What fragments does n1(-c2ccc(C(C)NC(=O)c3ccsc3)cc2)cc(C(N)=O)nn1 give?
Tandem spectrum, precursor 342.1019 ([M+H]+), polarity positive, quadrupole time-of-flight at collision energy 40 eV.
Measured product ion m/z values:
Peak m/z	rel. int.
103.055	0.04
110.991	0.27
115.055	0.34
117.071	0.14
118.067	0.07
120.082	0.20
127.055	0.05
132.082	0.03
142.066	0.36
144.081	0.75
146.061	0.04
159.092	0.05
169.077	0.05
170.061	1.00
187.087	0.15
257.076	0.04
Ion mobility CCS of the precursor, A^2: 193.3
